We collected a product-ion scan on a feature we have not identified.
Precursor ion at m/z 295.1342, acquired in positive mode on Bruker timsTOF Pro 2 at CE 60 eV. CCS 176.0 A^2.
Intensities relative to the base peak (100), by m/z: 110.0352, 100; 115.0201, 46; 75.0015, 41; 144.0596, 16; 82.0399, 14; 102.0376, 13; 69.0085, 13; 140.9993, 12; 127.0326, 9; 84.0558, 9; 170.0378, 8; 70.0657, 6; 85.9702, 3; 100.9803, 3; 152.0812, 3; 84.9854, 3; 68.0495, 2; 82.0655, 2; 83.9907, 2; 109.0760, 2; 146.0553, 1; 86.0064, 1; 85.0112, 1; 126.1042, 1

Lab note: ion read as [M+H]+, so M = 295.1342 - 1.0073 = 294.1269 Da.
10 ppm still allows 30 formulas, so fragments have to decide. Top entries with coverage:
C9H19FN6O2S -1.7 ppm, 100%
C12H18N6OS +2.2 ppm, 100%
C10H23N4O2PS -3.4 ppm, 100%
C11H22N2O5S +6.7 ppm, 93%
Fragment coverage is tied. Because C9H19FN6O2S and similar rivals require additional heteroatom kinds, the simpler C12H18N6OS is chosen (+2.2 ppm; RDBE 7).
Consistent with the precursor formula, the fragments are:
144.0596 C5H10N3S+, loss of C7H9N3O
127.0326 C5H7N2S+, loss of C7H12N4O
110.0352 C4H4N3O+, loss of C8H15N3S
84.0558 C3H6N3+, loss of C9H13N3OS
82.0399 C3H4N3+, loss of C9H15N3OS
Substructures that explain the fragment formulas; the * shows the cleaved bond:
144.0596 *Nc1nnc(CCC)s1
127.0326 *c1nnc(CCC)s1
110.0352 *C(=O)Nc1cnn(*)c1
84.0558 *Nc1cnn(*)c1
Structure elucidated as CCCc1nnc(NC(=O)Nc2cnn(CCC)c2)s1; its formula is C12H18N6OS.
